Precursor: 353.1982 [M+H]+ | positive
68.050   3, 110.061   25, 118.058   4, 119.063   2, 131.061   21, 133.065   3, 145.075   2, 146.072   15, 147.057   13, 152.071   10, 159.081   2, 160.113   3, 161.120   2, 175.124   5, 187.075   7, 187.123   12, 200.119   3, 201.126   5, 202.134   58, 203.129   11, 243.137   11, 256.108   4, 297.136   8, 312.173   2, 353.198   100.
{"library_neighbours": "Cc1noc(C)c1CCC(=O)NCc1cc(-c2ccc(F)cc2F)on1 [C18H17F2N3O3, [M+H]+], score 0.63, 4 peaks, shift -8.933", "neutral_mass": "352.1899", "candidate_formulas": "C11H26FN8O2P (+2.5 ppm), C20H24N4O2 (+2.8 ppm), C16H32O6S (-2.9 ppm), C17H34ClO3P (-7.1 ppm), C13H29N4O5P (+9.6 ppm); 39 CHNOPSFCl formulas within 10 ppm", "formula": "C20H24N4O2", "precursor_ion": "C20H25N4O2+", "fragments": "202.134 C12H16N3+; 131.061 C8H7N2+; 110.061 C6H8NO+", "rdbe": "11", "smiles": "Cc1noc(C)c1CCc1nc(-c2ccc(N3CCCCC3)cc2)no1", "name": "1-(4-{5-[2-(3,5-dimethyl-1,2-oxazol-4-yl)ethyl]-1,2,4-oxadiazol-3-yl}phenyl)piperidine", "instrument": "Bruker timsTOF Pro 2", "collision_energy": "stepped 20/40/60 eV", "ccs": "195.8"}
